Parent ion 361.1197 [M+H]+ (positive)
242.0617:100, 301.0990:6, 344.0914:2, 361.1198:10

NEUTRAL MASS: 360.1121
CANDIDATE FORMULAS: C18H17FN2O5 (+0.8 ppm), C10H21FN4O7S (+2.6 ppm), C21H17ClN4 (-4.9 ppm), C13H26ClO7P (+5.4 ppm), C14H13FN8O3 (+8.2 ppm); 114 CHNOPSFCl formulas within 10 ppm
FORMULA: C18H17FN2O5
PRECURSOR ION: C18H18FN2O5+
RDBE: 11
SMILES: Fc1ccc(C(=O)Nc2cccc(C(=O)NCC(O)C(=O)OC)c2)cc1
INSTRUMENT: Bruker timsTOF Pro 2
COLLISION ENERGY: 20 eV
CCS: 189.7
